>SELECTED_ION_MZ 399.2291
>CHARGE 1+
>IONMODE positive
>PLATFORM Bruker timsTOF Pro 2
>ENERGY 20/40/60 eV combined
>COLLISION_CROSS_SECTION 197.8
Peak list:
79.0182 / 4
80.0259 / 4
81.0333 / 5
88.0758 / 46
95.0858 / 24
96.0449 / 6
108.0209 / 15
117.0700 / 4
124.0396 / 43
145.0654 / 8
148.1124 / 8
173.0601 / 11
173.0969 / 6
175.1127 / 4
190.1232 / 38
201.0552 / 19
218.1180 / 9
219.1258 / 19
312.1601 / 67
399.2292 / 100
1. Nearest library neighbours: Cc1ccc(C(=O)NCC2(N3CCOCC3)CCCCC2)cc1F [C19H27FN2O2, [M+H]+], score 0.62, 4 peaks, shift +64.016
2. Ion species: [M+H]+
3. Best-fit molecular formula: C23H30N2O4
4. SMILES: O=C(NCC1(N2CCOCC2)CCCCC1)c1ccc(COc2ccccc2)o1
5. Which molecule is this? N-{[1-(morpholin-4-yl)cyclohexyl]methyl}-5-(phenoxymethyl)furan-2-carboxamide
